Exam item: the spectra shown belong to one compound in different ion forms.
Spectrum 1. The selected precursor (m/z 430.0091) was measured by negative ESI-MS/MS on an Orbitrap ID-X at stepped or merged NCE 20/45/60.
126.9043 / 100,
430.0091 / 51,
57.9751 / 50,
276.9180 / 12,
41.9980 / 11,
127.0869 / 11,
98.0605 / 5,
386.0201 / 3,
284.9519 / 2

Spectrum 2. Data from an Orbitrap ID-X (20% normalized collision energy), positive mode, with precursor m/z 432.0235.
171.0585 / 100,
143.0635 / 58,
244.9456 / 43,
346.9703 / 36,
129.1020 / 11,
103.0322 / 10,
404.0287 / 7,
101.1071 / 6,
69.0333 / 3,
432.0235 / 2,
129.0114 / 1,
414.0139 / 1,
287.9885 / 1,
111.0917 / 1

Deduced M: 431.0164 from 430.0091 as [M-H]-, 431.0162 from 432.0235 as [M+H]+.
1. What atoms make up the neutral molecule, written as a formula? C15H18IN3O2S
2. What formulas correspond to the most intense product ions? from the [M-H]- precursor, 127.0869 C6H11N2O-; 126.9043 I-; 98.0605 C5H8NO-; 57.9751 CNS-; 41.9980 CNO-
3. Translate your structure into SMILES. CCC1C(=O)NCCN1C(=S)NC(=O)c1ccc(C)c(I)c1
